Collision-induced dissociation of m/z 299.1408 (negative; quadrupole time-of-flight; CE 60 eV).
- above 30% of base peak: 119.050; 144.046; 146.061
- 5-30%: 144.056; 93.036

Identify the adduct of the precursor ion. [M-H]-. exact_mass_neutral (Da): 300.1474. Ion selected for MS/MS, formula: C17H19N2O3-. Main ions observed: 146.061 C9H8NO-, 144.046 C9H6NO-, 119.050 C8H7O-. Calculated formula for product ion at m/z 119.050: C8H7O-. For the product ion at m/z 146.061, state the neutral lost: C8H11NO2. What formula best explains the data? C17H20N2O3. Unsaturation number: 9. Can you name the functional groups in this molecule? amide, lactam, benzene ring. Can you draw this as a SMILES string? CC(NC(=O)C1CC=CCC1)c1ccc2c(c1)NC(=O)CO2.
